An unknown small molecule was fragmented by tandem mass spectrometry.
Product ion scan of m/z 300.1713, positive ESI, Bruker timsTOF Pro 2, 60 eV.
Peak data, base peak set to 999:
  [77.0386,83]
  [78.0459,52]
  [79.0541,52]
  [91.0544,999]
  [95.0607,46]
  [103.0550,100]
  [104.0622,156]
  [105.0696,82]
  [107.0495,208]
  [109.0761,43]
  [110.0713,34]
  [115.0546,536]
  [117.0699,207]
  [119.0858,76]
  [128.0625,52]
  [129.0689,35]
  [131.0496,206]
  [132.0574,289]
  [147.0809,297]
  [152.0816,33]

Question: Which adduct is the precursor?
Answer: [M+H]+
Question: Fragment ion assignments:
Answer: 147.0809 C10H11O+; 132.0574 C7H6N3+; 131.0496 C9H7O+; 117.0699 C9H9+; 115.0546 C9H7+; 107.0495 C7H7O+; 104.0622 C8H8+; 91.0544 C7H7+
Question: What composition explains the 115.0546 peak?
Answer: C9H7+
Question: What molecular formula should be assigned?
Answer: C17H21N3O2
Question: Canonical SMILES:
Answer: CCc1nn(C)cc1NC(=O)C1CCc2ccc(OC)cc21
